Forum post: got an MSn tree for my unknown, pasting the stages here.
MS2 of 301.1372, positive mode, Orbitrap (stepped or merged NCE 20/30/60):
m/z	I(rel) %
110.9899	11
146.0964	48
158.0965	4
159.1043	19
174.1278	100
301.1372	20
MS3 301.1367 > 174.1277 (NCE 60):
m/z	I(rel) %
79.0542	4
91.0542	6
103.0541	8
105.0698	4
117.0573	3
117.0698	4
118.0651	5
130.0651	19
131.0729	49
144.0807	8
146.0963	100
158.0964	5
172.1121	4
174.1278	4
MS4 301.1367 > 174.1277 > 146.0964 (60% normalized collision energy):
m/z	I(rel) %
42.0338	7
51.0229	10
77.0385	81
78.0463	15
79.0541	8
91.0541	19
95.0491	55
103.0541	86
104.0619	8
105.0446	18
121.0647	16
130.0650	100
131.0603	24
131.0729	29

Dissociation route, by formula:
C17H21N2OS+ -(C5H5NOS)-> C12H16N+ -(C2H4)-> C10H12N+
Adduct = [M+H]+
Formula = C17H20N2OS
Smiles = CN1CCCc2cc(CCNC(=O)c3cccs3)ccc21
